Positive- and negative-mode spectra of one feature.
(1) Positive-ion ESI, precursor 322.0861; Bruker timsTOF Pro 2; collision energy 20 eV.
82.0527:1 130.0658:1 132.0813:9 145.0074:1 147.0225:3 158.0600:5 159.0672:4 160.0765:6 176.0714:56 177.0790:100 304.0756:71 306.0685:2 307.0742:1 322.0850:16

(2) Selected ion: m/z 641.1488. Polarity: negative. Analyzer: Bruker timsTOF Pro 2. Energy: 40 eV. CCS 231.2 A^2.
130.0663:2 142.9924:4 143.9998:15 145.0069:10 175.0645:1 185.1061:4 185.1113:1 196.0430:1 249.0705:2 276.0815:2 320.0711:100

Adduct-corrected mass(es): 321.0788 from 322.0861 as [M+H]+, 321.0780 from 641.1488 as [2M-H]-.
FORMULA	C14H15N3O4S
FRAGMENTS	from the [2M-H]- precursor, 320.0711 C14H14N3O4S-, 145.0069 C4H5N2O2S-, 142.9924 C4H3N2O2S-
SMILES	Cn1cc(S(=O)(=O)N2CCCc3c(C(=O)O)cccc32)cn1
